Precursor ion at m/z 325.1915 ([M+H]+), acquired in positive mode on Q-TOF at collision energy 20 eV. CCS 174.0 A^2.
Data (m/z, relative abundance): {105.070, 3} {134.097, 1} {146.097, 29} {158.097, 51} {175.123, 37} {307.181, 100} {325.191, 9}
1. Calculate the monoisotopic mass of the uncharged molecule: 324.1838
2. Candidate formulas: C13H24N8S (-0.7 ppm), C20H24N2O2 (+1.4 ppm), C13H29FN4S2 (+7.6 ppm), C13H29N2O5P (+8.7 ppm), C15H22F2N6 (-9.8 ppm); 27 CHNOPSFCl formulas within 10 ppm
3. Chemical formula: C20H24N2O2
4. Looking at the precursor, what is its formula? C20H25N2O2+
5. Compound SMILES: CC(C(=O)N1CCC(O)(Cc2ccccn2)CC1)c1ccccc1
